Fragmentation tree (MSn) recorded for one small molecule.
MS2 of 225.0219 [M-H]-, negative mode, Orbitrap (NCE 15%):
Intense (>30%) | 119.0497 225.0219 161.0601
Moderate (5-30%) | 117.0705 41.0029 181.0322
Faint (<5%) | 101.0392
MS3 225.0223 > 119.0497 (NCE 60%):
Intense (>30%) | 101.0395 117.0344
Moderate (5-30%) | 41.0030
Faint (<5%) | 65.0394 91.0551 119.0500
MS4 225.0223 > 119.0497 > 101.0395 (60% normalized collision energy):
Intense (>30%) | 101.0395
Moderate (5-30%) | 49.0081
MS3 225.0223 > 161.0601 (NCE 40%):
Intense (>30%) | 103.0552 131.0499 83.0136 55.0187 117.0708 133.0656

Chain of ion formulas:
C10H9O4S- -(C2H2O3S)-> C8H7O- -(H2O)-> C8H5-
C10H9O4S- -(O2S)-> C10H9O2-
Question: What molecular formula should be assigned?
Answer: C10H10O4S
Question: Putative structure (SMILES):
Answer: O=C(O)CC1CS(=O)(=O)c2ccccc21
